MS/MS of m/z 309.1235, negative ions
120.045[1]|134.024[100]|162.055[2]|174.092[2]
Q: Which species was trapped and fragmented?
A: [M-H]-
Q: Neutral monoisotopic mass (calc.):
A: 310.1317
Q: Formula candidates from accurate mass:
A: C10H22N4O5S (-1.0 ppm), C8H16F2N8O3 (-1.8 ppm), C18H18N2O3 (-3.1 ppm), C9H20FN6O3P (-3.5 ppm), C12H23ClN2O5 (+4.0 ppm); 21 CHNOPSFCl formulas within 5 ppm
Q: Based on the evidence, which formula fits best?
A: C18H18N2O3
Q: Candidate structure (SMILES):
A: Cc1cc(C)cc(NC(=O)CCn2c(=O)oc3ccccc32)c1
Q: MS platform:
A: Orbitrap ID-X
Q: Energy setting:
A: NCE 30
